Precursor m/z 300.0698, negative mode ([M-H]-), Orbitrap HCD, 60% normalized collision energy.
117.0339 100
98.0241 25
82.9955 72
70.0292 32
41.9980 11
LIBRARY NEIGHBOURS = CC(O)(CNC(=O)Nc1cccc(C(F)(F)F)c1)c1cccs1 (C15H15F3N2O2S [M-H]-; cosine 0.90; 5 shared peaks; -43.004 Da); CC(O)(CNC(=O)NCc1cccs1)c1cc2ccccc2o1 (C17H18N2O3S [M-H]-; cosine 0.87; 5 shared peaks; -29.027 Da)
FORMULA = C16H15NO3S
FRAGMENTS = 117.0339 C8H5O-; 98.0241 C4H4NO2-; 82.9955 C4H3S-; 70.0292 C3H4NO-; 41.9980 CNO-
SMILES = CC(O)(CNC(=O)c1cc2ccccc2o1)c1cccs1
